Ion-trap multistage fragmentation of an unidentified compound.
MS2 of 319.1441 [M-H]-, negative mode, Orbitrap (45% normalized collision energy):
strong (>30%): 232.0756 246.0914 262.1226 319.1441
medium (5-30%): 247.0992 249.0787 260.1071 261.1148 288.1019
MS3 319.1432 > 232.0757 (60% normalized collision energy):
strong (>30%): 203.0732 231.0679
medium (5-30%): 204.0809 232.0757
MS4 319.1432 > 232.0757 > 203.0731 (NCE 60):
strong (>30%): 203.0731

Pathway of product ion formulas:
C20H19N2O2- -(C4H9NO)-> C16H10NO- -(CHO)-> C15H9N-
{"formula": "C20H20N2O2", "smiles": "COc1cccc(-c2[nH]c3ccccc3c2C2CCC(=O)N2C)c1"}
